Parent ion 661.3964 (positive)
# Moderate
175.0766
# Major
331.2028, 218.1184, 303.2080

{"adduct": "[2M+H]+", "neutral_mass": "330.1943", "formula": "C19H26N2O3", "fragments": "331.2028 C19H27N2O3+, 303.2080 C18H27N2O2+, 218.1184 C13H16NO2+", "smiles": "N1CCN(C(=O)c2cccc(C3CCOC3)c2)C(CC(C)C)C1=O", "instrument": "Bruker timsTOF Pro 2", "collision_energy": "20/40/60 eV combined", "ccs": "251.6"}
